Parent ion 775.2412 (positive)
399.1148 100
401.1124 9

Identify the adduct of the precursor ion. [2M+Na]+. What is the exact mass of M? 376.1257. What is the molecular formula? C19H21FN2O3S. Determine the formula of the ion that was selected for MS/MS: C38H42F2N4NaO6S2+. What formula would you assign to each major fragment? 399.1148 C19H21FN2NaO3S+. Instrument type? Bruker timsTOF Pro 2. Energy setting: 60 eV. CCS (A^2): 268.3.
